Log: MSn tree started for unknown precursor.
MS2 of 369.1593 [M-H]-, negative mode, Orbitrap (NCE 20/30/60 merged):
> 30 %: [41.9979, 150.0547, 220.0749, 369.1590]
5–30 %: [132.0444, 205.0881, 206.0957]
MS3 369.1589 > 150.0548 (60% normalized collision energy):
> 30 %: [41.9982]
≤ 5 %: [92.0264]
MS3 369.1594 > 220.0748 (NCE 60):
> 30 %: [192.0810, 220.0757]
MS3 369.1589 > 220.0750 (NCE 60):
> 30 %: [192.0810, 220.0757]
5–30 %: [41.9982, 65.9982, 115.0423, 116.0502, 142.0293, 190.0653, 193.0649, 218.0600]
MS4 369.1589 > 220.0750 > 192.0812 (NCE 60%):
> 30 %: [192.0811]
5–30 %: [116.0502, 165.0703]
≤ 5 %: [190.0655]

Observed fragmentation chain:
C24H21N2O2- -(C9H11NO)-> C15H10NO- -(CO)-> C14H10N-
FORMULA: C24H22N2O2
SMILES: O(C)c1cccc(C(=O)NCC(c2ccccc2)c2c[nH]c3ccccc23)c1
NAME: N-[2-(1H-indol-3-yl)-2-phenylethyl]-3-methoxybenzamide
